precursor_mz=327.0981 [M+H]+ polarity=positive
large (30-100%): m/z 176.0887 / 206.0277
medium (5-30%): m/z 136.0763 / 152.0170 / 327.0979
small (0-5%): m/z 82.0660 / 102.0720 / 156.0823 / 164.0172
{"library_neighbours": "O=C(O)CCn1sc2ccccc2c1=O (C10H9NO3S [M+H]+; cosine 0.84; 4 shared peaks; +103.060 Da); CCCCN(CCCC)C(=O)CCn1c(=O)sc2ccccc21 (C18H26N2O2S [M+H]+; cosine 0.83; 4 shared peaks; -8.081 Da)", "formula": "C15H16F2N2O2S", "precursor_ion": "C15H17F2N2O2S+", "smiles": "CC1(NC(=O)CCn2sc3ccccc3c2=O)CC(F)(F)C1", "name": "N-(3,3-difluoro-1-methylcyclobutyl)-3-(3-oxo-2,3-dihydro-1,2-benzothiazol-2-yl)propanamide", "instrument": "Bruker timsTOF Pro 2", "collision_energy": "20 eV", "ccs": "173.7"}
